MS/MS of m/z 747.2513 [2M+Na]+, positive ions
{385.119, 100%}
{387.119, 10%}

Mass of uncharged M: 362.1300. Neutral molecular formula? C18H22N2O4S. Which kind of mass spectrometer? Bruker timsTOF Pro 2. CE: 40 eV. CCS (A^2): 257.2.
